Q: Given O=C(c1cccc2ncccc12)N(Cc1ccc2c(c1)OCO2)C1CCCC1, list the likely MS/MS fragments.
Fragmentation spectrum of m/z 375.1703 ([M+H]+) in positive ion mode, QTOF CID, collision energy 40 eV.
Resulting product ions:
158.061 999
135.045 917
239.118 95
130.065 63
129.057 26
77.039 26
CCS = 185.6
